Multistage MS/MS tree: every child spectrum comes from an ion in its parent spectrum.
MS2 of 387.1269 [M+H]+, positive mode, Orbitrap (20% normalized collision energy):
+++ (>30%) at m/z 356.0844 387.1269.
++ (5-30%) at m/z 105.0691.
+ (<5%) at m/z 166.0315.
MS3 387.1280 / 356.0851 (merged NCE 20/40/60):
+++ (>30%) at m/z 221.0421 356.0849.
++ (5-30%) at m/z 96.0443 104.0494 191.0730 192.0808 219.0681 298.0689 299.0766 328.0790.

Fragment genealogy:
C22H19N4OS+, minus CH5N gives C21H14N3OS+
1. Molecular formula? C22H18N4OS
2. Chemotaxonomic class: Organosulfur compounds > Thioethers > Aryl thioethers
3. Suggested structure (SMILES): CNC(=O)c1ccccc1Sc1ccc2c(C=Cc3ccccn3)n[nH]c2c1
4. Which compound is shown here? Axitinib
